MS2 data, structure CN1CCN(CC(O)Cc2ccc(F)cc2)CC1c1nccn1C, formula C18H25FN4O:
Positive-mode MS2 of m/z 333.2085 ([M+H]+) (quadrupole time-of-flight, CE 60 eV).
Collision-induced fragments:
70.0655/0.168 = C4H8N+
83.0606/0.308 = C4H7N2+
97.0767/0.307 = C5H9N2+
98.0846/1.000 = C5H10N2+
109.0455/0.176 = C7H6F+
124.0998/0.082 = C7H12N2+
135.0612/0.074 = C9H8F+
CCS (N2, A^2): 180.0
